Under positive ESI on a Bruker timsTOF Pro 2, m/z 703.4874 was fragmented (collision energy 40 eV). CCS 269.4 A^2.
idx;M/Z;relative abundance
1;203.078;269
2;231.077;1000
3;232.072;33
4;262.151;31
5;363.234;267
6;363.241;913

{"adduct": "[2M+Na]+", "formula": "C17H32N4O3", "precursor_ion": "C34H64N8NaO6+", "smiles": "CCCNC(=O)NC(=O)CNC1(C(=O)N(CC)CC)CCCCC1"}
